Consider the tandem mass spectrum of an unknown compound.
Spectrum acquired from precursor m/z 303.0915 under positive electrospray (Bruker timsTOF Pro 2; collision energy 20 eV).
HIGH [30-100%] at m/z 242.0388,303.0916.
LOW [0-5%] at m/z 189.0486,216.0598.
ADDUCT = [M+H]+
FRAGMENTS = 242.0388 C12H8N3OS+, 216.0598 C11H10N3S+
FORMULA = C14H14N4O2S
RDBE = 10
SMILES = O=C(NCCO)Nc1c(-c2cccs2)nc2ccccn12
